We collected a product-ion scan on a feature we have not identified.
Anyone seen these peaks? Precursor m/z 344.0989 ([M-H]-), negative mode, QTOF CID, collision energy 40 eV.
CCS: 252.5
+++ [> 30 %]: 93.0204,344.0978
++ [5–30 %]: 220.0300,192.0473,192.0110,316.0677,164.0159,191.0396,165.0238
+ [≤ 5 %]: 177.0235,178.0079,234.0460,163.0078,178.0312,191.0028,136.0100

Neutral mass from [M-H]-: 344.0989 + 1.0073 = 345.1062 Da.
Got 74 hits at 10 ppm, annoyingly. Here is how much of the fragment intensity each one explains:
C10H15F4N5O4 +0.5 ppm, 98%
C16H16FN5OS +0.6 ppm, 100%
C13H17F2N5O2S -2.7 ppm, 100%
Fragment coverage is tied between C16H16FN5OS and C13H17F2N5O2S; the assignment is C16H16FN5OS (+0.6 ppm, RDBE 11).
Fragment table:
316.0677 C14H11FN5OS-, loss of ethylene (C2H4)
220.0300 C8H6N5OS-, loss of C8H9F
192.0110 C7H4N4OS-, loss of C9H11FN
178.0079 C7H4N3OS-, loss of C9H11FN2
177.0235 C7H5N4S-, loss of C9H10FNO
165.0238 C6H5N4S-, loss of C10H10FNO
Observed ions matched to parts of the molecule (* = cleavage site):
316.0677 *N(Cc1cccc(F)c1)C(=O)c1sc(-c2nnc[nH]2)nc1C
192.0110 *C(=O)c1sc(-c2nnc[nH]2)nc1C
165.0238 *c1sc(-c2nnc[nH]2)nc1C
These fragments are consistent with N-ethyl-N-[(3-fluorophenyl)methyl]-4-methyl-2-(4H-1,2,4-triazol-3-yl)-1,3-thiazole-5-carboxamide, C16H16FN5OS (CCN(Cc1cccc(F)c1)C(=O)c1sc(-c2nnc[nH]2)nc1C).
